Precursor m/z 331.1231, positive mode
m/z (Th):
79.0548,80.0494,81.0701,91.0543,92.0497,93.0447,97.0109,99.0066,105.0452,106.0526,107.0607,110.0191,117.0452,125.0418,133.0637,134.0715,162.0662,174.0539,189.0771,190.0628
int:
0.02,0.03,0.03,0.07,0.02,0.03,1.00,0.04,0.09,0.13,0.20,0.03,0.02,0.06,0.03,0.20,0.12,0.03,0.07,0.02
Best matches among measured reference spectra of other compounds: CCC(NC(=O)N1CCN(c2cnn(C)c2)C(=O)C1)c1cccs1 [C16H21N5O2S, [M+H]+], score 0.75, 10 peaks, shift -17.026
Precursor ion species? [M+H]+
Possible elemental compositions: C9H18N10S2 (+0.3 ppm), C11H21F3N4S2 (-0.5 ppm), C16H18N4O2S (+2.4 ppm), C13H16F6N2O (-2.6 ppm), C15H23Cl2F3 (+8.9 ppm); 68 CHNOPSFCl formulas within 10 ppm
What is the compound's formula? C16H18N4O2S
Which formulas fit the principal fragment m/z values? 189.0771 C9H9N4O+; 162.0662 C8H8N3O+; 134.0715 C7H8N3+; 125.0418 C7H9S+; 97.0109 C5H5S+
Molecular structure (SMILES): Cc1cc(C(=O)NC(C)Cc2cccs2)c2c(=O)[nH]n(C)c2n1
Instrument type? Bruker timsTOF Pro 2
Collision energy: 60 eV
CCS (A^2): 176.7
